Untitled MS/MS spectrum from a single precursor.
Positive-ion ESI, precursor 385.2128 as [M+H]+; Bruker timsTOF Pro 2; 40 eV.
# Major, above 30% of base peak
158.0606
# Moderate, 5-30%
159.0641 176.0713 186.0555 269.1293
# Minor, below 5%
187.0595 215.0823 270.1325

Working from [M+H]+: M = 385.2128 - 1.0073 = 384.2055 Da.
65 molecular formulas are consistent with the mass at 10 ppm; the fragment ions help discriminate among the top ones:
C15H28N8O2S -0.2 ppm, 80%
C22H28N2O4 +1.6 ppm, 96%
C16H29N6O3P +4.3 ppm, 66%
C20H25FN6O -4.9 ppm, 94%
C15H25FN8O3 +5.6 ppm, 82%
Equal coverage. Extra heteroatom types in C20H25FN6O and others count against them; C22H28N2O4 stands (+1.6 ppm, RDBE 10).
Identify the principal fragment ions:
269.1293 C16H17N2O2+, loss of C6H12O2
215.0823 C12H11N2O2+, loss of C10H18O2
186.0555 C11H8NO2+, loss of C11H21NO2
158.0606 C10H8NO+, loss of C12H21NO3
Give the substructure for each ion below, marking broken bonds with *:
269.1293 *C1CCN(C(=O)c2ccc3cc(OC)ccc3n2)CC1
186.0555 *C(=O)c1ccc2cc(OC)ccc2n1
158.0606 *c1ccc2cc(OC)ccc2n1
Match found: C22H28N2O4 / COc1ccc2nc(C(=O)N3CCC(OCC4CCCCO4)CC3)ccc2c1
